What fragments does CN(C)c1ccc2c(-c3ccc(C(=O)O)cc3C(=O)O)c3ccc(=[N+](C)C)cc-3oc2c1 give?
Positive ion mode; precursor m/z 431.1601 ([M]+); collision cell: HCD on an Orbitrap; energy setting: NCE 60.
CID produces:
intense [>30%]:
415.1297, 431.1607
moderate [5-30%]:
387.1106
faint [<5%]:
371.1397, 387.1708, 388.1182, 416.1356
